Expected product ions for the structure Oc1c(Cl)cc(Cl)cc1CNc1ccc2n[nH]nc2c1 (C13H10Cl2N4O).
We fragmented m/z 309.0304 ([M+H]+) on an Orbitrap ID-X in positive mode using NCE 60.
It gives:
174.9715;61% [C7H5Cl2O+],
146.9762;15% [C6H5Cl2+],
139.0058;13%,
135.0664;100% [C6H7N4+],
134.0586;34% [C6H6N4+],
129.0100;14% [C6H6ClO+],
107.0602;35%,
80.0492;66%
